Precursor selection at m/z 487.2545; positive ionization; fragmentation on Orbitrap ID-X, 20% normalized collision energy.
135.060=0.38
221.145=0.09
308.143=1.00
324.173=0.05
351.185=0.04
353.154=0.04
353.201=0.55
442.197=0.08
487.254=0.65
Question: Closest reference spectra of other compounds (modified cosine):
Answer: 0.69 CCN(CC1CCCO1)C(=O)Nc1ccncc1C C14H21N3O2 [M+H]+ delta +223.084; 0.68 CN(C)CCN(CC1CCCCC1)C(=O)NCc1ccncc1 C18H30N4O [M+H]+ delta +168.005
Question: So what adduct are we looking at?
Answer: [M+H]+
Question: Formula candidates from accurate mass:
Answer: C26H32F6N2 (+0.5 ppm), C26H35FN4O2S (+1.5 ppm), C18H31FN10O5 (+1.9 ppm); 87 CHNOPSFCl formulas within 5 ppm
Question: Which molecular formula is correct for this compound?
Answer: C26H35FN4O2S
Question: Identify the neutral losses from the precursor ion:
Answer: C2H7N (dimethylamine or ethylamine) to 442.197
Question: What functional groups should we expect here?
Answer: tertiary amine, aniline nitrogen, sulfonamide, benzene ring, piperazine, pyrrolidine, aryl fluoride
Question: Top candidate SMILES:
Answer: CN(C)C1CN(C2CCc3cccc(F)c32)CC1c1ccc(N2CCN(S(C)(=O)=O)CC2)cc1
